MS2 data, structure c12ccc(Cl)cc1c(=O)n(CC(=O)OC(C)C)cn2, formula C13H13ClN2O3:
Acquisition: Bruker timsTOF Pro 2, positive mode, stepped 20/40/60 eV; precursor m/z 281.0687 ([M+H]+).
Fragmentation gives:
peak | ProductMz | Intensity | Ion
1 | 126.0110 | 12 | 
2 | 163.9928 | 11 | 
3 | 181.0170 | 69 | C8H6ClN2O+
4 | 182.0084 | 16 | 
5 | 239.0224 | 100 | C10H8ClN2O3+
6 | 281.0692 | 13 | C13H14ClN2O3+
CCS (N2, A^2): 165.3
